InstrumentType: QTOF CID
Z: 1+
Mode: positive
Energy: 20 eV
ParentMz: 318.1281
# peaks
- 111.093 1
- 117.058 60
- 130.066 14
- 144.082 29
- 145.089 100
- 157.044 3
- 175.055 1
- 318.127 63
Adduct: [M+H]+
Neutral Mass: 317.1198
Precursor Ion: C16H20N3O2S+
Fragments: 145.089 C10H11N+; 144.082 C10H10N+; 117.058 C8H7N+
Formula: C16H19N3O2S
Rdbe: 9
Smiles: CC(C)c1nc(S(=O)(=O)N2CC3(CC3)c3ccccc32)c[nH]1
